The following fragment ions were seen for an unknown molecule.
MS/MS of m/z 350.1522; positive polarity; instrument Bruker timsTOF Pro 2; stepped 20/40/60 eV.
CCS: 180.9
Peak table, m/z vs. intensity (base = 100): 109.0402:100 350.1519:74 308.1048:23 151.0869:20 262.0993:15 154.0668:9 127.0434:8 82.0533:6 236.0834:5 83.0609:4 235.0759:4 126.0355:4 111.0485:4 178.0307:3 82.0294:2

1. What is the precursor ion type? [M+H]+
2. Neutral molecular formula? C17H20FN3O4
3. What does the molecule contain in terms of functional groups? carboxylic acid, amide, benzene ring, pyrazole, aryl fluoride
4. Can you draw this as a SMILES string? Cc1nn(C(C)C)cc1C(=O)Nc1ccc(OC(C)C(=O)O)c(F)c1
